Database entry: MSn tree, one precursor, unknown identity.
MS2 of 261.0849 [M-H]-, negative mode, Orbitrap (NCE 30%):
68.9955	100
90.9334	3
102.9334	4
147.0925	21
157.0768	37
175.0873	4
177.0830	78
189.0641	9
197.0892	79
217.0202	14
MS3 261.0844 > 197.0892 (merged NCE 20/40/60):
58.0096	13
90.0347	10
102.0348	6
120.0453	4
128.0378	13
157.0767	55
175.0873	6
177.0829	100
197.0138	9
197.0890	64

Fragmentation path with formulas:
C11H12F3N2O2- -(CHFO2)-> C10H11F2N2-
formula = C11H13F3N2O2
smiles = C(CC)(C(=O)O)n1nc(C(F)(F)F)c2c1CCC2
